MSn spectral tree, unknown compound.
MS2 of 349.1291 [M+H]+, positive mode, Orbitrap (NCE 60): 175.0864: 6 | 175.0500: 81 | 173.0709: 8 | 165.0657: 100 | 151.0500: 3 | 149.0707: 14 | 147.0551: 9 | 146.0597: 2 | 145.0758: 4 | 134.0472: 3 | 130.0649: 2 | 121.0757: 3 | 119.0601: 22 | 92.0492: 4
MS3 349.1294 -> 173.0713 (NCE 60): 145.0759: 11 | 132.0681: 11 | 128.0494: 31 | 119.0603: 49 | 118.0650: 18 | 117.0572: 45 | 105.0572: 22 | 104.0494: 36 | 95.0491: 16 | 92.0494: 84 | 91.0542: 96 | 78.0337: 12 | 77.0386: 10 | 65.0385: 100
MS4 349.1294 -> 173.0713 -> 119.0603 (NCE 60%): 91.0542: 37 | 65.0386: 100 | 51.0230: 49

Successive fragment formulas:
C19H17N4O3+ -(C9H8N2O2)-> C10H9N2O+ -(C3H2O)-> C7H7N2+
{"formula": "C19H16N4O3", "smiles": "Cc1ccc(NC(=O)c2ccc3[nH]c(=O)n(C)c3c2)cc1-c1ncco1"}
